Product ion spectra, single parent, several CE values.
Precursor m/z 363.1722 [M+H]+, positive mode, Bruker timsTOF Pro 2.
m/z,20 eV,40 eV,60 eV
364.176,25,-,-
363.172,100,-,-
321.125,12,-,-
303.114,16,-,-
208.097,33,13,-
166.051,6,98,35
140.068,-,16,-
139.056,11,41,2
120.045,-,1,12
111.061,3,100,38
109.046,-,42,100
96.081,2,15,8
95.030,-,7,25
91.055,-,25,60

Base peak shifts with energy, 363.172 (C19H24FN2O4+) first, then 109.046 (C7H6F+) at the top of the ramp.
{"formula": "C19H23FN2O4", "smiles": "Cc1[nH]c(C(=O)NCc2ccc(CO)c(F)c2)c(C)c1C(=O)OC(C)C"}
